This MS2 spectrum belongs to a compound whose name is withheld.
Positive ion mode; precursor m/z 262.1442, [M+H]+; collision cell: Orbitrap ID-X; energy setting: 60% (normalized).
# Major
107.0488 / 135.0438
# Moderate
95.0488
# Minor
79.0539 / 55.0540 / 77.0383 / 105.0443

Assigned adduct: [M+H]+. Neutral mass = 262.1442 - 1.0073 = 261.1369 Da.
Within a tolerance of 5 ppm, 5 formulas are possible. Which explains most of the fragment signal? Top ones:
C8H19N7OS -1.0 ppm, 78%
C15H19NO3 +1.6 ppm, 99%
C13H21F2NS +2.5 ppm, 5%
C12H20FNO4 -2.7 ppm, 8%
C10H20ClN5O +4.9 ppm, 29%
Only C15H19NO3 explains m/z 135.0438, assigning it to C8H7O2+; C8H19N7OS does not.
Fragments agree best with C15H19NO3, which has 7 rings plus double bonds and a +1.6 ppm error.
The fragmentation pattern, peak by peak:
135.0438 C8H7O2+, loss of C7H13NO
107.0488 C7H7O+, loss of C8H13NO2
95.0488 C6H7O+, loss of C9H13NO2
79.0539 C6H7+, loss of C9H13NO3
What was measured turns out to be O=C(CCC1CCC1)NCc1ccc(C(=O)O)cc1, i.e. C15H19NO3.
